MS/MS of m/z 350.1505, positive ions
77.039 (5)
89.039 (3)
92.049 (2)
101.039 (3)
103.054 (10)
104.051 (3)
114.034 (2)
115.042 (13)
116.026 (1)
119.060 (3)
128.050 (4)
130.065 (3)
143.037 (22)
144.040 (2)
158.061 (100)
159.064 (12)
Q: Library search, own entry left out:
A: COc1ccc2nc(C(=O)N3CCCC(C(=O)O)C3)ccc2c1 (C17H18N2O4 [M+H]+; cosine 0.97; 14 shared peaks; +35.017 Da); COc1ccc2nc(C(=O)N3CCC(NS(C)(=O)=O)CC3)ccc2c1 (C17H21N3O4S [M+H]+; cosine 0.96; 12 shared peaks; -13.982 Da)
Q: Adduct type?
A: [M+H]+
Q: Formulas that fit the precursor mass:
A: C20H19N3O3 (+1.7 ppm), C14H20N7O2P (+4.6 ppm), C12H24ClN7OS (-5.5 ppm); 66 CHNOPSFCl formulas within 10 ppm
Q: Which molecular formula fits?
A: C20H19N3O3
Q: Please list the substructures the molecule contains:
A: amide; methoxy; benzene ring; pyridine
Q: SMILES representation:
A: CCNC(=O)c1cccc(NC(=O)c2ccc3cc(OC)ccc3n2)c1
Q: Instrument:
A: Bruker timsTOF Pro 2
Q: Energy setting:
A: 60 eV
Q: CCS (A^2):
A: 192.5
